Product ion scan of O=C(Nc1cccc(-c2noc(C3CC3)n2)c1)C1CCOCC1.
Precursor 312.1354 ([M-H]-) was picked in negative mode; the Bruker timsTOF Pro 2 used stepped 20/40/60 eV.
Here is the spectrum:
    109.041, 27 "C5H5N2O-"
    115.031, 5 "C7H3N2-"
    131.049, 4 "C9H7O-"
    132.057, 6 "C7H6N3-"
    158.036, 50 "C8H4N3O-"
    200.083, 7 "C11H10N3O-"
    244.110, 16 "C13H14N3O2-"
    312.136, 100 "C17H18N3O3-"
